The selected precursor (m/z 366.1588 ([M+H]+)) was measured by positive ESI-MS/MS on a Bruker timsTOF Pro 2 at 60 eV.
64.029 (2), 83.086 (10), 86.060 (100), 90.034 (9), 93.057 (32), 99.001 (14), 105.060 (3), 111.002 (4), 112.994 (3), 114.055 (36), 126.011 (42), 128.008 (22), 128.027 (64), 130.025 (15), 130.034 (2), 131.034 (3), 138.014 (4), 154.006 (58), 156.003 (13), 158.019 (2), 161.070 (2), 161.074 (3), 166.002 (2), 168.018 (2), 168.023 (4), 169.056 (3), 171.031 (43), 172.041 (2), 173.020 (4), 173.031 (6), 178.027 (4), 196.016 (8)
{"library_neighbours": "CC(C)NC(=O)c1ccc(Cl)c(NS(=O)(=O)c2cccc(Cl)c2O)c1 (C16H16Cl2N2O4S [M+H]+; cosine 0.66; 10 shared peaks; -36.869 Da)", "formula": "C18H24ClN3O3", "fragments": "128.027 C6H7ClN+, 126.011 C6H5ClN+, 93.057 C6H7N+, 86.060 C4H8NO+, 83.086 C6H11+", "groups": "amide; benzene ring; aryl chloride", "smiles": "CC(=O)N(C)CC(=O)Nc1ccc(Cl)c(C(=O)NC2CCCCC2)c1"}
